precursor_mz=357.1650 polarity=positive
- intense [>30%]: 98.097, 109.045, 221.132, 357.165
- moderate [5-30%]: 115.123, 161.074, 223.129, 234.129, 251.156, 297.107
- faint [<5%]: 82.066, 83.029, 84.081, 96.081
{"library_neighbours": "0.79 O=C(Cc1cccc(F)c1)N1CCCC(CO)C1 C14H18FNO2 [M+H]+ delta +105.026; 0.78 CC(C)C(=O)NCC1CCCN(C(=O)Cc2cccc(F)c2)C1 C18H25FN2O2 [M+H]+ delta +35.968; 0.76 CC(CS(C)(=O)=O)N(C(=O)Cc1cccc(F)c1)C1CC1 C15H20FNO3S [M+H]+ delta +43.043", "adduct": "[M+H]+", "candidate_formulas": "C17H23ClF2N4 (-0.6 ppm), C17H25FN2O3S (+2.1 ppm), C15H27F2O5P (+3.7 ppm), C14H29O8P (-6.4 ppm), C16H24F4O4 (-9.4 ppm); 69 CHNOPSFCl formulas within 10 ppm", "formula": "C17H25FN2O3S", "groups": "amide; sulfonamide; benzene ring; piperidine; aryl fluoride", "name": "N-({1-[2-(3-fluorophenyl)acetyl]piperidin-3-yl}methyl)propane-2-sulfonamide", "smiles": "CC(C)S(=O)(=O)NCC1CCCN(C(=O)Cc2cccc(F)c2)C1", "instrument": "Bruker timsTOF Pro 2", "collision_energy": "20/40/60 eV combined", "ccs": "177.8"}
